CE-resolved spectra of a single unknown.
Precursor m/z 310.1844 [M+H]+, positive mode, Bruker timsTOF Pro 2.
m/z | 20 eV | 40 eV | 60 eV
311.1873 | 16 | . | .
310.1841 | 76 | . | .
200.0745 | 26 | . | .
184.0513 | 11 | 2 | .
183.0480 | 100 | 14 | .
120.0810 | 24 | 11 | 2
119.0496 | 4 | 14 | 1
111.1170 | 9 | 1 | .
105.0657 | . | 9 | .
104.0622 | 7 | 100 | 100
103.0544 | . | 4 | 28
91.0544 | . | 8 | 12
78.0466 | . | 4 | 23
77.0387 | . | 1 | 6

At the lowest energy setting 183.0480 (C9H11O2S+) is the base peak; at the highest, 104.0622 (C8H8+) is.
Fragments	200.0745 C9H14NO2S+; 183.0480 C9H11O2S+; 120.0810 C8H10N+; 104.0622 C8H8+; 103.0544 C8H7+; 91.0544 C7H7+; 78.0466 C6H6+
Formula	C17H27NO2S
Smiles	CC1CCC(NCc2ccc(CS(C)(=O)=O)cc2)CC1C
